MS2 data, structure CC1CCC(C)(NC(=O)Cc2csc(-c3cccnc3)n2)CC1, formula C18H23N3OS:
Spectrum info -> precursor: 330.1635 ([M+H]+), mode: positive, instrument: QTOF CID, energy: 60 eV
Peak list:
69.071 3
70.996 26
105.045 32
131.061 10
142.053 3
148.022 4
175.033 100
203.028 25
220.055 7
